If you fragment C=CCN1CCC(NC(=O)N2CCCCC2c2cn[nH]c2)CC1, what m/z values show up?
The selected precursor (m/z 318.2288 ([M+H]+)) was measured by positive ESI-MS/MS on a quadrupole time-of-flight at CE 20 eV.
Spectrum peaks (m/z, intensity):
**BIG PEAKS [above 30% of base peak]** 152.119 [C8H14N3+] 167.119 [C9H15N2O+] 318.229 [C17H28N5O+]
**MID-SIZE PEAKS [5-30%]** 141.139 [C8H17N2+] 178.098 [C9H12N3O+]
**SMALL PEAKS [below 5%]** 124.113 [C8H14N+]
CCS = 178.5
